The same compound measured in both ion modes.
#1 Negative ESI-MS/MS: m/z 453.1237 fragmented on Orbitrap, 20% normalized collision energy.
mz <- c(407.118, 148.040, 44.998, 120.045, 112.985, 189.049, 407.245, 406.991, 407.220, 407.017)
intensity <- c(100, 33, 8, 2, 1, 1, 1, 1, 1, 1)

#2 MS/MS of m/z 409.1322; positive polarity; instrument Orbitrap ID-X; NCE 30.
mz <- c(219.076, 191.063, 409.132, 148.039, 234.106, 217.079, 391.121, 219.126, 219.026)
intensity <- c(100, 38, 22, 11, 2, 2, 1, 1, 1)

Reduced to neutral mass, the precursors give 408.1255 from 453.1237 as [M+HCOO]-, 408.1249 from 409.1322 as [M+H]+.
- Give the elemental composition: C21H20N4O3S
- What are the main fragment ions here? from the [M+HCOO]- precursor, 407.118 C21H19N4O3S-, 148.040 C8H6NO2-
- Proposed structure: c1(-c2cc(C3CC3)n(CCNC(=O)Cn3c(=O)oc4ccccc43)n2)cccs1
